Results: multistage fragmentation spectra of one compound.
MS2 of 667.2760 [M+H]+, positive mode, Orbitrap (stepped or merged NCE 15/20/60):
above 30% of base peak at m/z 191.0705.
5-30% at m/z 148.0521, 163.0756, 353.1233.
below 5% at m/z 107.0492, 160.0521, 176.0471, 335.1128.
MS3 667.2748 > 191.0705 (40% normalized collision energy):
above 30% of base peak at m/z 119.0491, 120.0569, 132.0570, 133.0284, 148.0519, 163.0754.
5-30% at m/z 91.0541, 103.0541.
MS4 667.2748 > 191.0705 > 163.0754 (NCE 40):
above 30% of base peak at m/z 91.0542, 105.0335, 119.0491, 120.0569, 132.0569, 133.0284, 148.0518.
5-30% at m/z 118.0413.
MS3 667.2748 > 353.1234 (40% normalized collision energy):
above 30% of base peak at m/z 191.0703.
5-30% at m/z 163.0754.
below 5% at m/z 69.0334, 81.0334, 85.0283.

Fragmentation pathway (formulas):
C36H43O12+ -(C25H32O9)-> C11H11O3+ -(CO)-> C10H11O2+
C36H43O12+ -(C19H22O4)-> C17H21O8+
Molecular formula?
C36H42O12
Class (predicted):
Phenylpropanoids and polyketides > Diarylheptanoids > Linear diarylheptanoids
Canonical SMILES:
COc1ccc(C=CC(=O)OCC2OC(OC(CCc3ccc(O)cc3)CC(=O)CCc3ccc(O)cc3)C(O)C(O)C2O)cc1OC
